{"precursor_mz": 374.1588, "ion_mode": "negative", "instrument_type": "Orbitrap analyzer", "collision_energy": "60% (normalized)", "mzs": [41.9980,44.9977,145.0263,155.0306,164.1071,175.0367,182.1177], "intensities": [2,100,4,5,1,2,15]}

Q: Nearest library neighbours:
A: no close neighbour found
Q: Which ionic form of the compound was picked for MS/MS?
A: [M+HCOO]-
Q: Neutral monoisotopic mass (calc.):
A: 329.1603
Q: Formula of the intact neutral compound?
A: C17H22F3NO2
Q: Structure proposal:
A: O=C(CC1CCCCC1)NCC(O)c1ccc(C(F)(F)F)cc1
